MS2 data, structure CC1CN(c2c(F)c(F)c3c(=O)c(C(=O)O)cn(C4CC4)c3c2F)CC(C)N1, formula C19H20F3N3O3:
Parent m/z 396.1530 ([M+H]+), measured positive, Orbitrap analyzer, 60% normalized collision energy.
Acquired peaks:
"58.065","999"
"227.056","299"
"226.072","273"
"233.053","265"
"226.048","239"
"254.067","237"
"295.107","235"
"234.061","210"
"255.075","167"
"84.081","160"
"41.039","143"
"253.059","133"
"206.066","125"
"214.054","107"
"42.034","100"
"212.032","97"
"267.039","91"
"98.096","88"
"267.075","85"
"199.024","85"
